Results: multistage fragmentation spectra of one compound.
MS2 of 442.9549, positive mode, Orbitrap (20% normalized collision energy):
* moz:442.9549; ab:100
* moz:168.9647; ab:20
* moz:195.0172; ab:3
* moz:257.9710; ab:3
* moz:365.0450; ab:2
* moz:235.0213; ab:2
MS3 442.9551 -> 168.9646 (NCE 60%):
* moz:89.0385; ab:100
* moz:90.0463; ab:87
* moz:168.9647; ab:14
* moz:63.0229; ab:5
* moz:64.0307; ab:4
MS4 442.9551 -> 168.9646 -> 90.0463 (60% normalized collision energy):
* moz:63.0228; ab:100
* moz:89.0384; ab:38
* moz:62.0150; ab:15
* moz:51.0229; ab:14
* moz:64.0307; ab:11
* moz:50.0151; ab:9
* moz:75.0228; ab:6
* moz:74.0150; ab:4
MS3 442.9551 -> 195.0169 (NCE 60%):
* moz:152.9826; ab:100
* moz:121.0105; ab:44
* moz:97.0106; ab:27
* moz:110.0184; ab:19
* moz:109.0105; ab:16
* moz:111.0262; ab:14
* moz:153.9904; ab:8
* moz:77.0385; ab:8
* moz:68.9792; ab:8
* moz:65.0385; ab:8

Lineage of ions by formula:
C16H16BrN2O2S3+ -(C9H10N2O2S3)-> C7H6Br+ -(Br)-> C7H6+
C16H16BrN2O2S3+ -(C7H7BrNO2S)-> C9H9NS2+
Q: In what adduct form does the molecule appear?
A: [M+H]+
Q: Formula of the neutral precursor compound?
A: C16H15BrN2O2S3
Q: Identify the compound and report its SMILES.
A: Cc1nc(-c2cc(S(=O)(=O)NCc3ccc(Br)cc3)c(C)s2)cs1
Q: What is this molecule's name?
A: N-[(4-bromophenyl)methyl]-2-methyl-5-(2-methyl-1,3-thiazol-4-yl)thiophene-3-sulfonamide
